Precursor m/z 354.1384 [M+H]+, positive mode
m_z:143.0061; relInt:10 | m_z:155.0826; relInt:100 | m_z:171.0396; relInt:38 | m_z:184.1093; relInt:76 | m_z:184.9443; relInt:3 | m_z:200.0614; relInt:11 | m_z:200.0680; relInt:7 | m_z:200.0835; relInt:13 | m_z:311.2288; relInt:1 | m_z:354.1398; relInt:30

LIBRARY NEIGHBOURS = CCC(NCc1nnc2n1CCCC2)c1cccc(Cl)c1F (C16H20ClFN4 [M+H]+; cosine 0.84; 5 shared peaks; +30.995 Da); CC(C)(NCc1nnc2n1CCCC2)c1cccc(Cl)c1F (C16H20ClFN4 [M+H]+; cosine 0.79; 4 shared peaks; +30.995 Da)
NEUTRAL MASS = 353.1306
FORMULA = C17H21ClFN3O2
SMILES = C1COCC(c2nnc(CNC(C)(C)c3cccc(Cl)c3F)o2)C1
INSTRUMENT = Bruker timsTOF Pro 2
COLLISION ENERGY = 20 eV
CCS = 202.8
